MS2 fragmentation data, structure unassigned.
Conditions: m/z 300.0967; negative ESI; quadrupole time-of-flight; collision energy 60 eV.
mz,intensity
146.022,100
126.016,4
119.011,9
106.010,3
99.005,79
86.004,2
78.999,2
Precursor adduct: [M-H]-. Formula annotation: C13H14F3N3O2. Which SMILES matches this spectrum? CC1NC(=O)CCC1NC(=O)c1cncc(C(F)(F)F)c1.
